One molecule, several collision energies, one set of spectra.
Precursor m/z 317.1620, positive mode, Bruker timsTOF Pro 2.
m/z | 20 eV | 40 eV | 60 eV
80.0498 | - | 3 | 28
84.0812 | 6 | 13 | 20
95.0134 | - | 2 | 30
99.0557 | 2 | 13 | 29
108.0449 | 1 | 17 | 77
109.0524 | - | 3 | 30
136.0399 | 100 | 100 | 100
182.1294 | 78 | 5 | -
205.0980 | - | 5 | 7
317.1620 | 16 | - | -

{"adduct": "[M+H]+", "fragments": "182.1294 C9H16N3O+; 136.0399 C7H6NO2+; 108.0449 C6H6NO+; 99.0557 C4H7N2O+; 84.0812 C5H10N+; 80.0498 C5H6N+", "formula": "C16H20N4O3", "smiles": "c1(O)ccc(C(=O)NC2CCCC2Oc2cnn(C)c2)c(C)n1"}
